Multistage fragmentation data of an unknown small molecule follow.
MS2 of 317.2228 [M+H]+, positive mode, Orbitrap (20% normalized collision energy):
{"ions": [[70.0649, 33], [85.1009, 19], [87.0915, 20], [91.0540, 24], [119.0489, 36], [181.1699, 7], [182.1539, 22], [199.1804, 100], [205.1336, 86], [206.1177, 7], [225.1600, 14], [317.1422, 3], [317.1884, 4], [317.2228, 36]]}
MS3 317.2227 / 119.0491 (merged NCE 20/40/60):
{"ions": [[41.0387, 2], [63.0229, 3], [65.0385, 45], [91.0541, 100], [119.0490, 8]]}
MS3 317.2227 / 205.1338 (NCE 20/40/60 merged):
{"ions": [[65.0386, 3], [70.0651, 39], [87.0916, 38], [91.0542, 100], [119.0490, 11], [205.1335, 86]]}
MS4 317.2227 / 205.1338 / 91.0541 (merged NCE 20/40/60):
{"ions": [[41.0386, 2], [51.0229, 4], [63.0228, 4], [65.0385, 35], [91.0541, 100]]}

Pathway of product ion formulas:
C19H29N2O2+, minus C11H22N2O gives C8H7O+
C19H29N2O2+, minus C7H12O gives C12H17N2O+, minus C5H10N2O gives C7H7+
{"formula": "C19H28N2O2", "smiles": "CC(C)CC(C)C(=O)NC1CCN(C(=O)C2C=CC=CC=C2)C1", "name": "N-[(3S)-1-(cyclohepta-2,4,6-triene-1-carbonyl)pyrrolidin-3-yl]-2,4-dimethylpentanamide"}
